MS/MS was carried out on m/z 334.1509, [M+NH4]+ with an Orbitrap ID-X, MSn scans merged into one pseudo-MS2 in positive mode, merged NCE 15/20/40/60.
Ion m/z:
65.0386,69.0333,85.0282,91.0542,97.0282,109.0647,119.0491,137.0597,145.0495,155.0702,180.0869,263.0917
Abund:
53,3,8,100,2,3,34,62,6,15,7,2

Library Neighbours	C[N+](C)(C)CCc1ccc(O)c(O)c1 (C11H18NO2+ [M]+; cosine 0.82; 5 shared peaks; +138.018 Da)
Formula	C14H20O8
Precursor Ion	C14H24NO8+
Fragments	155.0702 C8H11O3+; 145.0495 C6H9O4+; 137.0597 C8H9O2+; 119.0491 C8H7O+; 91.0542 C7H7+; 85.0282 C4H5O2+; 65.0386 C5H5+
Np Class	Shikimates and Phenylpropanoids; Phenylethanoids (C6-C2); Phenylethanoids
Smiles	OCCc1ccc(OC2OC(CO)C(O)C(O)C2O)c(O)c1
Name	2-Hydroxy-4-(2-hydroxyethyl)phenyl-beta-D-glucopyranoside
Reported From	Olea europaea
